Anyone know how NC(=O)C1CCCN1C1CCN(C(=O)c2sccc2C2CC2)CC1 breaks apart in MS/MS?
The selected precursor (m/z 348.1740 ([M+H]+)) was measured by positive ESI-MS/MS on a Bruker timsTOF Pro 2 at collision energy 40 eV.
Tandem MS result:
# >30%
123.0274	151.0224
# 5-30%
110.0972
# <5%
79.0547	153.0380
CCS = 186.4
